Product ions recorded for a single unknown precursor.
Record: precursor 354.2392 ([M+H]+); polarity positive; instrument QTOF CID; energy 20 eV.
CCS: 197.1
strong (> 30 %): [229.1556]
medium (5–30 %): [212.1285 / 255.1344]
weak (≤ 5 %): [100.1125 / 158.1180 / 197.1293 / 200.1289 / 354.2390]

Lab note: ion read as [M+H]+, so M = 354.2392 - 1.0073 = 353.2319 Da.
Of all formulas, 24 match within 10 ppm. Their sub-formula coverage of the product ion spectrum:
C11H31N9O2S -0.6 ppm, 98%
C18H31N3O4 +1.3 ppm, 100%
C16H33F2N3OS +1.9 ppm, 96%
Coverage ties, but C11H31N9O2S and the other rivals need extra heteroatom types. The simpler C18H31N3O4 is right (+1.3 ppm; RDBE 5).
Going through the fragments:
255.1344 C12H19N2O4+, loss of C6H13N
229.1556 C11H21N2O3+, loss of C7H11NO
212.1285 C11H18NO3+, loss of C7H14N2O
100.1125 C6H14N+, loss of C12H18N2O4
Observed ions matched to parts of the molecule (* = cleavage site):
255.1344 *C(=O)NCCC(=O)N1CCC(C(=O)OCC)CC1
229.1556 *NCCC(=O)N1CCC(C(=O)OCC)CC1
212.1285 *CCC(=O)N1CCC(C(=O)OCC)CC1
100.1125 *NC1CCCCC1
ID: CCOC(=O)C1CCN(C(=O)CCNC(=O)NC2CCCCC2)CC1  FORMULA: C18H31N3O4
